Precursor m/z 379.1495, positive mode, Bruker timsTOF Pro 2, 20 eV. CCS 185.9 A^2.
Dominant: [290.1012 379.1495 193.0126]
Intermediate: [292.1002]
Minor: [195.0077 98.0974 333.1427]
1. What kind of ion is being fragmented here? [M+H]+
2. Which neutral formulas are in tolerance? C13H23ClN6O5 (+1.0 ppm), C16H30ClF3S2 (-1.9 ppm), C10H25F2N6O3PS (+2.0 ppm), C19H23FN2O3S (+2.3 ppm), C24H23FOS (-8.3 ppm); 125 CHNOPSFCl formulas within 10 ppm
3. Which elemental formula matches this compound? C19H23FN2O3S
4. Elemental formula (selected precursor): C19H24FN2O3S+
5. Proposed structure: Cc1c(C(=O)N2CCCC(N(C)CC(=O)O)CC2)sc2cccc(F)c12
